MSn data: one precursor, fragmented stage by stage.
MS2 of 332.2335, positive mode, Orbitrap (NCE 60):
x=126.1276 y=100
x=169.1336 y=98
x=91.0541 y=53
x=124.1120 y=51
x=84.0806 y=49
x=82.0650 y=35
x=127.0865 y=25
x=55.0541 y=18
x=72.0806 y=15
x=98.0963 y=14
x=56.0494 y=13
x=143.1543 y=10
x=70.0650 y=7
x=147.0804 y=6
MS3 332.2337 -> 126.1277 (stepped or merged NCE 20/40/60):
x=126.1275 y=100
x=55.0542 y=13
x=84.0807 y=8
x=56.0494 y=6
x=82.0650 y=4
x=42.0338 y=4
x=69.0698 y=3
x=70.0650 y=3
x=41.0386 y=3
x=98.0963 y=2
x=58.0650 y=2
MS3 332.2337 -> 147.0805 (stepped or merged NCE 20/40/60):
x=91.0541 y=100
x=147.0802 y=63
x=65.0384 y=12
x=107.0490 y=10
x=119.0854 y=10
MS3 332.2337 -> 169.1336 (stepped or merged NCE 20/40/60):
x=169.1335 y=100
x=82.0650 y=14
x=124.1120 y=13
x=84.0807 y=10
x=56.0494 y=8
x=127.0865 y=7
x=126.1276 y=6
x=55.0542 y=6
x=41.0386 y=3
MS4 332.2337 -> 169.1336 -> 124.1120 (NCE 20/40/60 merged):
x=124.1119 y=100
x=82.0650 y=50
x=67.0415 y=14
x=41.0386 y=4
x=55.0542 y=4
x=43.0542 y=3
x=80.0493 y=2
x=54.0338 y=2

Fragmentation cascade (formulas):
C19H30N3O2+ -(C11H14N2O2)-> C8H16N+
C19H30N3O2+ -(C9H19N3O)-> C10H11O+
C19H30N3O2+ -(C10H13NO)-> C9H17N2O+ -(CH3NO)-> C8H14N+
Adduct: [M+H]+
Formula: C19H29N3O2
Smiles: CCCN1CCC(CNC(=O)NC(C)C2COc3ccccc32)C1
